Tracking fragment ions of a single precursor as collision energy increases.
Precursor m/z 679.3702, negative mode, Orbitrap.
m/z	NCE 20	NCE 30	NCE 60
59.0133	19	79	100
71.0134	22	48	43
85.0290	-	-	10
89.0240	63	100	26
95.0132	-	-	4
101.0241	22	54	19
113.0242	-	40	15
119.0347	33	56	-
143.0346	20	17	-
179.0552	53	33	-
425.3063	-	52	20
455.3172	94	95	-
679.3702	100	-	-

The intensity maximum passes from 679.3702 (C36H55O12-) at low energy to 59.0133 (C2H3O2-) at high energy.
1. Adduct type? [M-H]-
2. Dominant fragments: 455.3172 C29H43O4-, 425.3063 C28H41O3-, 179.0552 C6H11O6-, 143.0346 C6H7O4-, 119.0347 C4H7O4-, 113.0242 C5H5O3-, 101.0241 C4H5O3-, 89.0240 C3H5O3-
3. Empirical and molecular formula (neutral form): C36H56O12
4. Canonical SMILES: CC1(C)CCC2(C(=O)O)CCC3(CO)C(=CCC4C5(C)CC(O)C(OC6OC(CO)C(O)C(O)C6O)C(C)(C(=O)O)C5CCC43C)C2C1
5. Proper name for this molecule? Tenuifolin
